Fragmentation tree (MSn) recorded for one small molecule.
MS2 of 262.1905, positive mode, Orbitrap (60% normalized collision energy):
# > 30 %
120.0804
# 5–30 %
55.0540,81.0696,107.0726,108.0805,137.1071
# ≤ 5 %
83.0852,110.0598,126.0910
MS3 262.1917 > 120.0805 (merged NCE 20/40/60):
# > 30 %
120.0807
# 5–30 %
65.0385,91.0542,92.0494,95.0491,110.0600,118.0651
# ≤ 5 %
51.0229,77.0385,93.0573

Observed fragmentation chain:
C15H24N3O+ -(C7H14N2O)-> C8H10N+
Adduct	[M+H]+
Formula	C15H23N3O
Smiles	Cc1ccncc1CCNC(=O)C1CCC(N)CC1
